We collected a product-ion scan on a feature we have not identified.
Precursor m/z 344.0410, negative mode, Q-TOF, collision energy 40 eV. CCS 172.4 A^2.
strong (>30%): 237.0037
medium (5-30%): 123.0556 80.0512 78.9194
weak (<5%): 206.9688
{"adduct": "[M-H]-", "formula": "C16H16BrN3O", "smiles": "Cc1[nH]ccc1C(=O)NCCc1c[nH]c2ccc(Br)cc12"}
